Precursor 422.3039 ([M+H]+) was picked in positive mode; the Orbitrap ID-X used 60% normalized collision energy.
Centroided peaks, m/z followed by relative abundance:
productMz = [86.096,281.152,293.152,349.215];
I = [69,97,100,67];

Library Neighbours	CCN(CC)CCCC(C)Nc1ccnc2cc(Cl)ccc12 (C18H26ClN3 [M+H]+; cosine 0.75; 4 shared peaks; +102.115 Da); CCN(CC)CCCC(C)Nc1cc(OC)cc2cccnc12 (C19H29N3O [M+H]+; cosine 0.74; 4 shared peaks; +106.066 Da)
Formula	C24H35N7
Class	Organoheterocyclic compounds > Quinolines and derivatives > Aminoquinolines and derivatives
Groups	tertiary amine; aniline nitrogen; benzene ring; pyridine; pyrimidine
Smiles	c1(NC(C)CCCN(CC)CC)nc(C)cc(Nc2ccc3nc(C)cc(N)c3c2)n1
